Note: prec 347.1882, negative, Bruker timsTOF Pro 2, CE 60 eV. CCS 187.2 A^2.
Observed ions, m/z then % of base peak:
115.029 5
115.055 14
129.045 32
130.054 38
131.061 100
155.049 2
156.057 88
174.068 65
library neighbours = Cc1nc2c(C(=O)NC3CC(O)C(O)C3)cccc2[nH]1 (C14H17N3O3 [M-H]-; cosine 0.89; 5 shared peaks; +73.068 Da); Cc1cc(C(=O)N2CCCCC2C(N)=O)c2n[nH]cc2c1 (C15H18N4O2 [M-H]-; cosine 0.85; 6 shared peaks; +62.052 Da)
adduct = [M-H]-
candidate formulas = C21H24N4O (+1.3 ppm), C13H28N6O3S (+3.2 ppm), C16H24F4N4 (+5.1 ppm), C17H30ClFN2O2 (-7.2 ppm); 35 CHNOPSFCl formulas within 10 ppm
formula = C21H24N4O
groups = amide, tertiary amine, benzene ring, imidazole
smiles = Cc1nc2c(C(=O)NCC3(N(C)C)Cc4ccccc4C3)cccc2[nH]1
